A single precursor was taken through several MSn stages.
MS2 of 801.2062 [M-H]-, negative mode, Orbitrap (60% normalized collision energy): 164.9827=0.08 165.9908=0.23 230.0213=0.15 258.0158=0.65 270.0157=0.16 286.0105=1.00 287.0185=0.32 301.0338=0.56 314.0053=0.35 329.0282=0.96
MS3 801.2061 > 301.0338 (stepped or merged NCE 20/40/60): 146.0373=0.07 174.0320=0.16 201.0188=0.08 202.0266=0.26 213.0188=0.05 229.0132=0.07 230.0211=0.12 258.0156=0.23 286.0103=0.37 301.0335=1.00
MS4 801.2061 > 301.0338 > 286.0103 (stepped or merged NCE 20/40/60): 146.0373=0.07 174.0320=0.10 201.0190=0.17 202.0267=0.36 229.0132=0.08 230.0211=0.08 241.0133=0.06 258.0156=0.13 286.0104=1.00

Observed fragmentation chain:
C34H41O22- -(C19H32O15)-> C15H9O7- -(CH3)-> C14H6O7-
{"formula": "C34H42O22", "class": "Flavonoids / Flavonoid glycosides", "np_class": "Shikimates and Phenylpropanoids > Flavonoids > Flavonols", "smiles": "COc1cc(-c2oc3cc(O)c(OC)c(O)c3c(=O)c2OC2OC(COC3OC(CO)C(O)C(O)C3O)C(O)C(O)C2OC2OCC(O)(CO)C2O)ccc1O", "name": "3-O-[b-D-Apiofuranosyl-(1-2)-[b-D-glucopyranosyl-("}
